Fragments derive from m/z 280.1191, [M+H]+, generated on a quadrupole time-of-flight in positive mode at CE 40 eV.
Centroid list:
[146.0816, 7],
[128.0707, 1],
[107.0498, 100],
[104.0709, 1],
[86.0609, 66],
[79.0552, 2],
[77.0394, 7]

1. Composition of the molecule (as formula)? C14H17NO5
2. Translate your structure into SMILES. c1(CC(=O)N2CCOCC2CC(=O)O)ccc(O)cc1
